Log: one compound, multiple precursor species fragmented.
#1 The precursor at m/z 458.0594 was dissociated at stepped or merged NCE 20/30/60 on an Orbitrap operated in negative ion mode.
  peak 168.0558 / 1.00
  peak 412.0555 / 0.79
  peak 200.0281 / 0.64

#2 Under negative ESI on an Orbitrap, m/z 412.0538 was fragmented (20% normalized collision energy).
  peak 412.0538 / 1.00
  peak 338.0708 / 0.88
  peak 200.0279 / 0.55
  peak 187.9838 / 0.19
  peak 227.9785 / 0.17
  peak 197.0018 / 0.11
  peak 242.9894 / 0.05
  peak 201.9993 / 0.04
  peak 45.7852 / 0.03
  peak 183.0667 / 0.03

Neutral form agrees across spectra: 413.0612 from 458.0594 as [M+HCOO]-, 413.0611 from 412.0538 as [M-H]-.
formula: C18H15N5O3S2
fragments: from the [M-H]- precursor, 242.9894 C8H7N2O3S2-; 227.9785 C8H6NO3S2-; 201.9993 C7H8NO2S2-; 197.0018 C7H5N2O3S-
smiles: NS(=O)(=O)c1ccc(NC(=O)CSc2nnc3ccc4ccccc4n23)cc1
